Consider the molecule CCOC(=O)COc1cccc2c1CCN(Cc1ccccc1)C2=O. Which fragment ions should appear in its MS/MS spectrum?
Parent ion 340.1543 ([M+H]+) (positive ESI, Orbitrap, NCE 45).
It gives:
```
'91.054','100' [C7H7+]
'145.028','5' [C9H5O2+]
'262.107','8' [C14H16NO4+]
```
